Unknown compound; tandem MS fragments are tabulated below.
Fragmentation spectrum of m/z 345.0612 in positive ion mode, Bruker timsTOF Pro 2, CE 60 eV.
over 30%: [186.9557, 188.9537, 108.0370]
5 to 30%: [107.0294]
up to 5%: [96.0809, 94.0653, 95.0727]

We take [M+H]+, so the intact neutral weighs 345.0612 - 1.0073 = 344.0539 Da.
The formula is C14H18BrFN2O2 (+1.0 ppm, RDBE 6).
Interpreting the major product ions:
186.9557 C7H5BrF+, loss of C7H14N2O2
108.0370 C7H5F+, loss of C7H14BrN2O2
107.0294 C7H4F+, loss of C7H15BrN2O2
96.0809 C6H10N+, loss of C8H9BrFNO2
Structural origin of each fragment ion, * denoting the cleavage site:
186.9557 *Cc1ccc(Br)cc1F
108.0370 *Cc1ccc(*)cc1F
107.0294 *Cc1ccc(*)cc1F
These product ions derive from c1(F)cc(Br)ccc1CN1CCCC(O)(CC(N)=O)C1, molecular formula C14H18BrFN2O2.
